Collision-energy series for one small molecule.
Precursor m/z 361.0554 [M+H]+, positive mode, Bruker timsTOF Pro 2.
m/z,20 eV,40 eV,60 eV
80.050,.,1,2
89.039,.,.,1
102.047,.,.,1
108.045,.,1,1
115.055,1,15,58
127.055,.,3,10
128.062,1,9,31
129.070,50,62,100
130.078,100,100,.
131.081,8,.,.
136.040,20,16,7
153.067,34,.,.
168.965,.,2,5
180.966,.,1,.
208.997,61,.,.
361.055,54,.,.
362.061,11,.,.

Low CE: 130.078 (C10H10+) most intense. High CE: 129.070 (C10H9+) most intense.
Predicted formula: C17H17BrN2O2
SMILES: O=C(NC1CC(c2ccc(Br)cc2)C1)c1coc(C2CC2)n1
